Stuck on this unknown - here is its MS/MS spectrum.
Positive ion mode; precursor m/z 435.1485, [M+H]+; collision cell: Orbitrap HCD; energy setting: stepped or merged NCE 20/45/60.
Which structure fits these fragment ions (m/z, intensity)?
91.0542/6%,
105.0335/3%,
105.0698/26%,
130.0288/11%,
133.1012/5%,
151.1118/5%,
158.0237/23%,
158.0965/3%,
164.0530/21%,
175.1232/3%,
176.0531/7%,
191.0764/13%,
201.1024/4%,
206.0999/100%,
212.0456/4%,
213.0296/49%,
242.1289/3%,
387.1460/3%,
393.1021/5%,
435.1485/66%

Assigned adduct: [M+H]+. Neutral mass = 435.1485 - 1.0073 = 434.1412 Da.
Filtering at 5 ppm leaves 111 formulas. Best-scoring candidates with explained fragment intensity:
C23H22N4O3S -0.1 ppm, 100%
C15H18N10O6 +0.3 ppm, 99%
C15H24ClFN8O2S -0.7 ppm, 99%
C19H26F3N2O2PS +1.7 ppm, 96%
No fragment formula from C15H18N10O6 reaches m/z 387.1460, yet C23H22N4O3S explains it as C22H19N4O3+.
Fragment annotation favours C23H22N4O3S, with a -0.1 ppm error and RDBE of 15.
My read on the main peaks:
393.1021 C20H17N4O3S+, loss of propene (C3H6)
387.1460 C22H19N4O3+, loss of methanethiol (CH4S)
151.1118 C10H15O+, loss of C13H8N4O2S
133.1012 C10H13+, loss of C13H10N4O3S
105.0698 C8H9+, loss of C15H14N4O3S
105.0335 C7H5O+, loss of C16H18N4O2S
91.0542 C7H7+, loss of C16H16N4O3S; benzyl/tropylium
Pretty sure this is CSc1nc(Oc2cc(C)cc(C(C)C)c2)cc(-n2[nH]c(=O)c3ccccc3c2=O)n1 - formula checks out as C23H22N4O3S.
Remember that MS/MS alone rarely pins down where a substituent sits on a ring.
